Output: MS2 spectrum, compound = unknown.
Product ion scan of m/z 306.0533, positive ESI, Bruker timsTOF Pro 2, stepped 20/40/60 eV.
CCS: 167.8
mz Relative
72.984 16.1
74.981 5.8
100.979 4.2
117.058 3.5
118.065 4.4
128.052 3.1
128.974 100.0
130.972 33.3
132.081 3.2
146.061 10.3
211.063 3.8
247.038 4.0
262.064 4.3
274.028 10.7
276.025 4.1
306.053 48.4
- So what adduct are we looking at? [M+H]+
- MolecularFormula: C15H12ClNO4
- Suggested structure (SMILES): N1(C(=O)c2ccc(Cl)o2)CCc2cc(C(=O)OC)ccc21
